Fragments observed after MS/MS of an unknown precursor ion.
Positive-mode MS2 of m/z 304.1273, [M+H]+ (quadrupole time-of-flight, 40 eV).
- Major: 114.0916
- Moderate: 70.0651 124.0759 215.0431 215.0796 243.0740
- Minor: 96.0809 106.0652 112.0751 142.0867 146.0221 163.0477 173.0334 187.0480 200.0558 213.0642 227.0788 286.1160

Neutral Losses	H2O (water) to 286.1160
Formula	C13H16F3N3O2
Groups	lactam; alcohol; aniline nitrogen; pyridine; trifluoromethyl
Smiles	O=C1C(Nc2ccc(C(F)(F)F)cn2)CCCN1CCO
Name	1-(2-hydroxyethyl)-3-{[5-(trifluoromethyl)pyridin-2-yl]amino}piperidin-2-one
